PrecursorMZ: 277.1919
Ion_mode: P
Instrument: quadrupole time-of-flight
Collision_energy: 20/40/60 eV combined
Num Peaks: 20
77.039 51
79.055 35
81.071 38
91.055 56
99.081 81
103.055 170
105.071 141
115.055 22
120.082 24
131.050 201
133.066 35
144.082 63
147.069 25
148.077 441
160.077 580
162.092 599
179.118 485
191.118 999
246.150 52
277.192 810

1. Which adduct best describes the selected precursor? [M+H]+
2. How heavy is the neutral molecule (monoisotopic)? 276.1838
3. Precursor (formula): C16H25N2O2+
4. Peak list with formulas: 191.118 C11H15N2O+; 179.118 C10H15N2O+; 162.092 C10H12NO+; 160.077 C10H10NO+; 148.077 C9H10NO+; 131.050 C9H7O+; 105.071 C8H9+; 103.055 C8H7+
5. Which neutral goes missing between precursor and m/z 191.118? C5H10O
6. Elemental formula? C16H24N2O2
7. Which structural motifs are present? amide; secondary amine; benzene ring
8. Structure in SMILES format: CNC(=O)c1cccc(CCNC2CCOCC2C)c1
